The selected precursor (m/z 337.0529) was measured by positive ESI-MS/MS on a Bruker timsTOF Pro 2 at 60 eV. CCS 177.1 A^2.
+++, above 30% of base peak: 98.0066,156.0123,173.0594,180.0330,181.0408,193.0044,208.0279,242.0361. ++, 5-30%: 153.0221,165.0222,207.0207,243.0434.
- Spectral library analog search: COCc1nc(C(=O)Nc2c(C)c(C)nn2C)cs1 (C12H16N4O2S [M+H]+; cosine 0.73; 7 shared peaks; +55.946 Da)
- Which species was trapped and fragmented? [M+H]+
- Monoisotopic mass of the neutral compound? 336.0448
- Candidate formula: C14H13ClN4O2S
- Peak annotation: 208.0279 C9H7ClN3O+, 180.0330 C8H7ClN3+, 156.0123 C6H6NO2S+, 153.0221 C7H6ClN2+, 98.0066 C4H4NS+
- Structural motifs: amide, methoxy, benzene ring, imidazole, thiazole, aryl chloride
- Structure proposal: COCc1nc(C(=O)Nc2nc3cc(Cl)ccc3n2C)cs1
